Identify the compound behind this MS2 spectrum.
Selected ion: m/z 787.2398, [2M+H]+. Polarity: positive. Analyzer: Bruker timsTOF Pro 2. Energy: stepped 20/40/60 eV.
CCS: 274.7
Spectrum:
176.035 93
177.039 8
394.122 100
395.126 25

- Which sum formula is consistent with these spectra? C21H19N3O3S
- Report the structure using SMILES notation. c1cccc2nc(C3CCN(C(=O)c4ccc5c(c4)NC(=O)CO5)CC3)sc12
